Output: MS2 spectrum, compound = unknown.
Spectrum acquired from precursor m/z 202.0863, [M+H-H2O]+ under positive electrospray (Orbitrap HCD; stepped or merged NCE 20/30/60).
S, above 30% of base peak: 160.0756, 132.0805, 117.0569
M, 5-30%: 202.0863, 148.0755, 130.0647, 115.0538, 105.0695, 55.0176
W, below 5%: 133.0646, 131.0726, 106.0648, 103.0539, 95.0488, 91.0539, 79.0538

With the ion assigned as [M+H-H2O]+, the free molecule has mass 202.0863 + 17.0033 = 219.0896.
Mass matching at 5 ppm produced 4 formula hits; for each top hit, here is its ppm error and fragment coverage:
C12H13NO3 +0.2 ppm, 100%
C7H14ClN5O +4.1 ppm, 44%
C6H14N5O2P +4.9 ppm, 100%
Tie-break: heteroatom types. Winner C12H13NO3 (+0.2 ppm, RDBE 7); runner-up C6H14N5O2P needs more element kinds.
Taking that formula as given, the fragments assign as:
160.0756 C10H10NO+, loss of C2H2O
132.0805 C9H10N+, loss of C3H2O2
117.0569 C8H7N+, loss of C4H5O2
115.0538 C9H7+, loss of C3H5NO2
55.0176 C3H3O+, loss of C9H9NO
Answer: C12H13NO3, O=C(O)CCN1C(=O)CCc2ccccc21
